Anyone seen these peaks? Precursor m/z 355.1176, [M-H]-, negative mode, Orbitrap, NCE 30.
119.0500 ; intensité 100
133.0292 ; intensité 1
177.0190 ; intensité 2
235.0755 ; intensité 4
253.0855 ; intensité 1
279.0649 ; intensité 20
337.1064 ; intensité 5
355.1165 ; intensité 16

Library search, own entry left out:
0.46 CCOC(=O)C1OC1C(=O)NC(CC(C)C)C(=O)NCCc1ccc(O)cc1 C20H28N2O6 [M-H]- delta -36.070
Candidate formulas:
C13H23ClF2N4OS (-0.1 ppm), C12H21F5O6 (-2.7 ppm), C20H20O6 (-3.1 ppm), C24H20OS (+3.9 ppm), C15H24Cl2F2N2O (+4.2 ppm); 45 CHNOPSFCl formulas within 5 ppm
Top-ranked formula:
C20H20O6
Fragmentation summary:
337.1064 C20H17O5-; 279.0649 C17H11O4-; 235.0755 C16H11O2-; 119.0500 C8H7O-
Elucidated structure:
CC(C)(O)C1Oc2cc3c(cc2C1O)C(=O)CC(c1ccc(O)cc1)O3
